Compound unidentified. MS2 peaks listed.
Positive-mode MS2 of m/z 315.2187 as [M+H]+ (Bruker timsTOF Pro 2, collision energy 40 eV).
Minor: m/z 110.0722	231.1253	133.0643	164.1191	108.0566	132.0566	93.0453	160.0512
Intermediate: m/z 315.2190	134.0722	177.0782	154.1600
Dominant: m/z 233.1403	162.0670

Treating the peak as [M+H]+ leaves a neutral of 315.2187 - 1.0073 = 314.2114 Da.
13 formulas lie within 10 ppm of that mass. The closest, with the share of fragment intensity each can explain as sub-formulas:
C18H26N4O +2.4 ppm, 100%
C8H24F2N10O +3.7 ppm, 48%
C18H34S2 +3.9 ppm, 51%
C11H23FN10 +7.3 ppm, 64%
m/z 162.0670: C8H8N3O+ (C18H26N4O); unassigned (C11H23FN10).
Fragment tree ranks C18H26N4O first (+2.4 ppm, RDBE 8).
Fragment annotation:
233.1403 C12H17N4O+, loss of C6H10
177.0782 C8H9N4O+, loss of C10H18
162.0670 C8H8N3O+, loss of C10H19N
154.1600 C10H20N+, loss of C8H7N3O
134.0722 C7H8N3+, loss of C11H19NO
Candidate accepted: Cc1nnc2ccc(C(=O)N(CC(C)C)C3CCCCC3)cn12, C18H26N4O.
